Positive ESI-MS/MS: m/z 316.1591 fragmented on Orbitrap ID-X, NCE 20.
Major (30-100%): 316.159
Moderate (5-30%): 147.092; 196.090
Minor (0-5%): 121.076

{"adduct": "[M+H]+", "neutral_mass": "315.1518", "candidate_formulas": "C16H21N5S (+0.2 ppm), C14H28Cl2FNO (-4.4 ppm), C15H25NO4S (+4.4 ppm); 15 CHNOPSFCl formulas within 5 ppm", "formula": "C16H21N5S", "precursor_ion": "C16H22N5S+", "fragments": "196.090 C9H14N3S+; 147.092 C9H11N2+", "rdbe": "9", "groups": "thioether; pyridine; piperazine; pyrimidine", "smiles": "CSc1nc(C)c(C)c(N2CCN(c3ccccn3)CC2)n1"}
